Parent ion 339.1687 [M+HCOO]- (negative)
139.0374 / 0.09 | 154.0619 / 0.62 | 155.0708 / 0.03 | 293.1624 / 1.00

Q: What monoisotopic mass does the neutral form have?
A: 294.1692
Q: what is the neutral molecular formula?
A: C14H22N4O3
Q: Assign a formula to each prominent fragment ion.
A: 293.1624 C14H21N4O3-, 154.0619 C6H8N3O2-
Q: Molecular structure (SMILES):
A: COC(=O)c1cc(NC(=O)NCC2(C(C)C)CC2)n(C)n1
Q: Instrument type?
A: Bruker timsTOF Pro 2
Q: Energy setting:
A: 20/40/60 eV combined
Q: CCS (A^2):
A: 266.3
